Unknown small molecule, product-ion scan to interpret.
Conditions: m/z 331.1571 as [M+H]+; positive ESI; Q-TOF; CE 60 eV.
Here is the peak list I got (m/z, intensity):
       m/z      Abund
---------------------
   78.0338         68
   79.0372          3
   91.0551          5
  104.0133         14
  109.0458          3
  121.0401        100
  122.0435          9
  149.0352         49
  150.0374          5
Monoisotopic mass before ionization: 330.1492. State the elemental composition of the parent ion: C17H20FN4O2+. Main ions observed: 149.0352 C7H5N2O2+; 121.0401 C6H5N2O+; 78.0338 C5H4N+. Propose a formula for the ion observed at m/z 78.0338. C5H4N+. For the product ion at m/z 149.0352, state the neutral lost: C10H15FN2. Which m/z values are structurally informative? 109.0458 = fluorobenzyl. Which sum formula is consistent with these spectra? C17H19FN4O2. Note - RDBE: 10. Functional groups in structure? amide, tertiary amine, benzene ring, pyridine, aryl fluoride. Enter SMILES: CN(C)Cc1ccc(CNC(=O)c2ccc(C(N)=O)nc2)cc1F. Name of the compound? N5-({4-[(dimethylamino)methyl]-3-fluorophenyl}methyl)pyridine-2,5-dicarboxamide.
